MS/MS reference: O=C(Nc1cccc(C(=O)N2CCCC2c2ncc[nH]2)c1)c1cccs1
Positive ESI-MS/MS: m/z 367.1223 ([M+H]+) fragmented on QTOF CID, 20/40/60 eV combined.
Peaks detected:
m/e|RelativeIntensity|Ion
367.1226|100|C19H19N4O2S+
121.0768|77|C7H9N2+
230.0272|54|C12H8NO2S+
110.9907|42|C5H3OS+
106.0532|12|C6H6N2+
184.0225|8|C11H6NS+
169.0529|7|
202.0319|7|C11H8NOS+
119.0608|5|C7H7N2+
170.0601|4|C11H8NO+
298.0652|4|
232.0261|4|
174.0376|3|C10H8NS+
201.0242|3|
81.0448|3|C4H5N2+
147.0272|2|
CCS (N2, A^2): 186.4
